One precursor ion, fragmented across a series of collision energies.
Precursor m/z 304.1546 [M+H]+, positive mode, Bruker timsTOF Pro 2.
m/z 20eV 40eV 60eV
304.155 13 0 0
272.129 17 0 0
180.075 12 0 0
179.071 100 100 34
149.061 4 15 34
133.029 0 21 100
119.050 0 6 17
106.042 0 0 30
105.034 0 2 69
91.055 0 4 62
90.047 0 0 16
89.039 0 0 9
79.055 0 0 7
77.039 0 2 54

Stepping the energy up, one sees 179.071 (C10H11O3+) lose its lead to 133.029 (C8H5O2+).
{"fragments": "272.129 C16H18NO3+; 179.071 C10H11O3+; 149.061 C9H9O2+; 133.029 C8H5O2+; 119.050 C8H7O+; 106.042 C7H6O+; 105.034 C7H5O+; 91.055 C7H7+", "formula": "C17H21NO4", "smiles": "COC(=O)c1cc(CNC(=O)CC2C=CCC2)ccc1OC", "name": "methyl 5-{[2-(cyclopent-2-en-1-yl)acetamido]methyl}-2-methoxybenzoate"}
